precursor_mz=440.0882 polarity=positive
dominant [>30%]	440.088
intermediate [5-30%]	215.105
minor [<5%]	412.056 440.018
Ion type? [M+H]+. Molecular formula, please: C19H16F3N3O4S. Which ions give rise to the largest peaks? 412.056 C17H13F3N3O4S+. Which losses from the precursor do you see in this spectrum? C2H4 (ethylene) to 412.056. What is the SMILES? CCOc1ccc(-c2cccc(NS(=O)(=O)c3ccc(OC(F)(F)F)cc3)c2)nn1. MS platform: Orbitrap ID-X. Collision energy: NCE 20%.
